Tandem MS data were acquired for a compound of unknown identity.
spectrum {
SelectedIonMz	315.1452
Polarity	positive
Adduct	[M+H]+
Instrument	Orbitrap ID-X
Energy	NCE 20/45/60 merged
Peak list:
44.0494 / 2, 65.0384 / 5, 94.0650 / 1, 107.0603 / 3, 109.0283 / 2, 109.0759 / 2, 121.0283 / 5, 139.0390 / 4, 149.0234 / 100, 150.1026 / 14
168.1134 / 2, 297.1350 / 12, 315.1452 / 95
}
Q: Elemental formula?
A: C16H18N4O3
Q: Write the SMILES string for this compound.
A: Cc1cc(N(C)C)nc(CNC(=O)c2ccc3c(c2)OCO3)n1
